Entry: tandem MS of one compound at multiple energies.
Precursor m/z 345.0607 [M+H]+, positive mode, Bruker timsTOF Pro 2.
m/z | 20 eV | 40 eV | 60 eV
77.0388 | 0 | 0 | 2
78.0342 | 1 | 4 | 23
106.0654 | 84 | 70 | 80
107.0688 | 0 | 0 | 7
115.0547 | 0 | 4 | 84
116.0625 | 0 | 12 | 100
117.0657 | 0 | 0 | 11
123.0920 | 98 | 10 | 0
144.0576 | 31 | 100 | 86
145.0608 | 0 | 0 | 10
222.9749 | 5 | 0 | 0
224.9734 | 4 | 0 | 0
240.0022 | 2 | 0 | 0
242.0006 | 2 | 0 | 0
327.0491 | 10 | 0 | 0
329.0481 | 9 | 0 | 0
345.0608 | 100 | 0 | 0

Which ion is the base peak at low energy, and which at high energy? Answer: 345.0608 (C17H18BrN2O+) and 116.0625 (C9H8+), respectively.
Predicted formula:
C17H17BrN2O
Candidate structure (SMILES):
CC(NC(=O)C1CC1c1cccc(Br)c1)c1ccccn1
